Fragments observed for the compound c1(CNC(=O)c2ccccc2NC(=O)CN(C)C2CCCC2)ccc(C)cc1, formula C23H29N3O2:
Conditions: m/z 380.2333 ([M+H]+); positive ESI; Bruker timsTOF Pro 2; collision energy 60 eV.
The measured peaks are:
+++ [30-100%]: [112.1130]
++ [5-30%]: [120.0454,148.0400,105.0710,92.0503]
+ [0-5%]: [69.0715,132.0453]
CCS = 205.8
